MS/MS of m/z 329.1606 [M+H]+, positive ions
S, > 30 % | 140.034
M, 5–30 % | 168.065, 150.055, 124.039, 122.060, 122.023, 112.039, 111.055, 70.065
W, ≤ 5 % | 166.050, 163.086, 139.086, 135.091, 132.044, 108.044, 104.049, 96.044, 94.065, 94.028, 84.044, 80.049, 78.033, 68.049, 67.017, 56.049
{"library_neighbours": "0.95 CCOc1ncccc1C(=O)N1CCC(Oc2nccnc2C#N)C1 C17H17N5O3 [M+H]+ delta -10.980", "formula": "C17H20N4O3", "precursor_ion": "C17H21N4O3+", "fragments": "150.055 C8H8NO2+, 122.023 C6H4NO2+, 70.065 C4H8N+", "smiles": "CCOc1ncccc1C(=O)N1CCC(Oc2ccc(C)nn2)C1", "instrument": "Orbitrap ID-X", "collision_energy": "NCE 60"}
